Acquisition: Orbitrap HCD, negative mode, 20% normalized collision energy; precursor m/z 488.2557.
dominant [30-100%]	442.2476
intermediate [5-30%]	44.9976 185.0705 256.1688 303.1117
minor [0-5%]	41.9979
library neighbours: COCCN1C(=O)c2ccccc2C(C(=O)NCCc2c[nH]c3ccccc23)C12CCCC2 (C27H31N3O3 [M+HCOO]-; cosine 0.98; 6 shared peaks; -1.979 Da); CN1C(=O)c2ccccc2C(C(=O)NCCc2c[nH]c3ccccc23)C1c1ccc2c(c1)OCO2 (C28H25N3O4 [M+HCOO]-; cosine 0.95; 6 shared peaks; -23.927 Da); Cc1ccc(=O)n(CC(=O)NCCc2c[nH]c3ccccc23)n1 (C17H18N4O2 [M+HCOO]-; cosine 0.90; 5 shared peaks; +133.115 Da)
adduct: [M+HCOO]-
neutral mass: 443.2573
candidate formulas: C28H33N3O2 (+0.5 ppm), C20H43ClFN3S2 (+0.9 ppm), C19H42ClN3O4S (-2.2 ppm), C22H44Cl2FNS (+4.4 ppm); 42 CHNOPSFCl formulas within 5 ppm
formula: C28H33N3O2
groups: amide; lactam; benzene ring; indole
smiles: CCCCN1C(=O)c2ccccc2C(C(=O)NCCc2c[nH]c3ccccc23)C12CCCC2
name: EiM08-30567
